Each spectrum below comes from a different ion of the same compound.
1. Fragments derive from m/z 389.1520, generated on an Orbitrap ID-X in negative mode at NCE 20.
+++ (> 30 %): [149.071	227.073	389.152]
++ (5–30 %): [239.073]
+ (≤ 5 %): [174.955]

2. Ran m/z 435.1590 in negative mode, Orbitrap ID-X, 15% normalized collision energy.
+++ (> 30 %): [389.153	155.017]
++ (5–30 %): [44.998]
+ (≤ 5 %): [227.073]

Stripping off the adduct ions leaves 390.1593 from 389.1520 as [M-H]-, 390.1608 from 435.1590 as [M+HCOO]-.
Formula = C21H19FN6O
Smiles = O=C(CCNc1c(-c2ccc(F)cc2)nc2cnccn12)NCc1ccccn1
Name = 3-{[2-(4-FLUOROPHENYL)IMIDAZO[1,2-A]PYRAZIN-3-YL]AMINO}-N-[(PYRIDIN-2-YL)METHYL]PROPANAMIDE
